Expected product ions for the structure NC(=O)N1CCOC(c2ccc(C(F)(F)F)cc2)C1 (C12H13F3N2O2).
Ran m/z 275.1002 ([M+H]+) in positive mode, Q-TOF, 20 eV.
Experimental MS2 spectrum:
High, > 30 %: 232.095 [C11H13F3NO+]
Mid, 5–30 %: 214.085 [C11H11F3N+]; 275.101 [C12H14F3N2O2+]
Low, ≤ 5 %: 188.069 [C11H10NO2+]; 257.090 [C12H12F3N2O+]
